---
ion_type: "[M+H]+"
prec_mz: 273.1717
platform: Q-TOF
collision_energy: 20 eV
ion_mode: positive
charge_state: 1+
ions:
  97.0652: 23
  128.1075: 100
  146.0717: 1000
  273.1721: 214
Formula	C15H20N4O
Name	4,5-dimethyl-N-[(4-phenyl-4H-1,2,4-triazol-3-yl)methyl]oxolan-3-amine
Smiles	CC1OCC(NCc2nncn2-c2ccccc2)C1C
